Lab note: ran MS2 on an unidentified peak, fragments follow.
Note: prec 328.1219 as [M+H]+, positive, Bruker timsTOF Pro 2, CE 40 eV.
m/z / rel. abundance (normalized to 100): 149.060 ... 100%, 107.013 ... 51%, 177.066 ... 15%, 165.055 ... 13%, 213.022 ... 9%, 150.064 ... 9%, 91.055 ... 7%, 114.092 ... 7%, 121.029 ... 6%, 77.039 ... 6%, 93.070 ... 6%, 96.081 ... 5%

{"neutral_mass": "327.1140", "fragments": "213.022 C9H9O4S+, 149.060 C9H9O2+, 121.029 C7H5O2+, 114.092 C6H12NO+, 107.013 C6H3O2+, 93.070 C7H9+, 91.055 C7H7+, 77.039 C6H5+", "formula": "C15H21NO5S", "smiles": "c1(S(=O)(=O)N2CC(C)C(CO)C2)ccc2c(c1)OCCCO2", "name": "[(3S,4S)-1-(3,4-dihydro-2H-1,5-benzodioxepine-7-sulfonyl)-4-methylpyrrolidin-3-yl]methanol"}
